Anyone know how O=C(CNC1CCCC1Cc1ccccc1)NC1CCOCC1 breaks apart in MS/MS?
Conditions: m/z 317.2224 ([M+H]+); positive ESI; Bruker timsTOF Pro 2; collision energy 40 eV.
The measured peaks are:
up to 5% at m/z 129.070 [C10H9+],67.054 [C5H7+],115.055 [C9H7+],131.086 [C10H11+],79.054 [C6H7+].
5 to 30% at m/z 159.114 [C7H15N2O2+],85.065 [C5H9O+],188.144 [C13H18N+],81.070 [C6H9+],117.070 [C9H9+],87.055 [C3H7N2O+].
over 30% at m/z 91.054 [C7H7+],102.092 [C5H12NO+].
Ion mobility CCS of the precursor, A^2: 182.7
